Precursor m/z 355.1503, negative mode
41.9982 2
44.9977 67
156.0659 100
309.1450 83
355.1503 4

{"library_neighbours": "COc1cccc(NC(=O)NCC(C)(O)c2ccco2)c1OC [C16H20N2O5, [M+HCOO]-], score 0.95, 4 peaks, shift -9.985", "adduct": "[M+HCOO]-", "formula": "C15H22N2O5", "smiles": "COc1ccc(NC(=O)NCC2(O)CCOCC2)c(OC)c1", "instrument": "Orbitrap ID-X", "collision_energy": "NCE 15"}
